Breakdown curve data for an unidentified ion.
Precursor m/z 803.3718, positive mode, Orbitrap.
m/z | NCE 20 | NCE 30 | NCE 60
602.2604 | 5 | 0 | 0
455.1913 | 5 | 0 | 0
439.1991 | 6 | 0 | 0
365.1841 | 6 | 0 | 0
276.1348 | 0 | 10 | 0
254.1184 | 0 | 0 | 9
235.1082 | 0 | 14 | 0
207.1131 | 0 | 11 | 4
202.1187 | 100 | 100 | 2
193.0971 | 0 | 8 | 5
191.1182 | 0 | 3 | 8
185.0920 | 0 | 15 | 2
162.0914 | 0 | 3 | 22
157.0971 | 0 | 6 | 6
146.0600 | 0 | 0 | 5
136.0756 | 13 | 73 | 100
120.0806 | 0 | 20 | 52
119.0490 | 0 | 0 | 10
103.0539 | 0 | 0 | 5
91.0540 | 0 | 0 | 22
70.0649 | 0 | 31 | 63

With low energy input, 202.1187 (C8H16N3O3+) is the prominent product ion; with high energy input, 136.0756 (C8H10NO+) is.
ADDUCT: [M+H]+
FRAGMENTS: 276.1348 C14H18N3O3+; 235.1082 C12H15N2O3+; 207.1131 C11H15N2O2+; 202.1187 C8H16N3O3+; 185.0920 C8H13N2O3+; 162.0914 C10H12NO+; 136.0756 C8H10NO+; 120.0806 C8H10N+
FORMULA: C40H50N8O10
NAME: Dermorphin
SMILES: NC(Cc1ccc(O)cc1)C(=O)NC(C)C(=O)NC(Cc1ccccc1)C(=O)NCC(=O)NC(Cc1ccc(O)cc1)C(=O)N1CCCC1C(=O)NC(CO)C(N)=O
